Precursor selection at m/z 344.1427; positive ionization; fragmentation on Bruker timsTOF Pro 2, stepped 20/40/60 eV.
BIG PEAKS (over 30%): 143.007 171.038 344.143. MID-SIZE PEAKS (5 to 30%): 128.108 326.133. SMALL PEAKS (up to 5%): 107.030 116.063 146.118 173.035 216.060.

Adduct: [M+H]+. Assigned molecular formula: C17H23ClFNO3. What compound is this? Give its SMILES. CC(C)(C(=O)NCC1(CCO)CCOC1)c1ccc(Cl)cc1F.
